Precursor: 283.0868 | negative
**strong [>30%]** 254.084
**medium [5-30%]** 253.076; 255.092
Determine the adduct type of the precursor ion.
[M-H]-
Formulas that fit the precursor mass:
C9H18FN2O5P (+1.2 ppm), C9H10F2N8O (-1.7 ppm), C19H12N2O (-3.1 ppm); 17 CHNOPSFCl formulas within 5 ppm
Top-ranked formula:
C19H12N2O
What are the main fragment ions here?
255.092 C18H11N2-, 254.084 C18H10N2-, 253.076 C18H9N2-
Which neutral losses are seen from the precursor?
CO (carbon monoxide) to 255.092, CH2O (formaldehyde) to 253.076
Ring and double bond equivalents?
15
Assign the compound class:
Carbazoles
Suggested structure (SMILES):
c1cccc2c1[nH]c1c(C=O)c3c(cc12)[nH]c1ccccc13
What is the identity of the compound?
FICZ
Instrument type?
Orbitrap ID-X
Energy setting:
NCE 60%
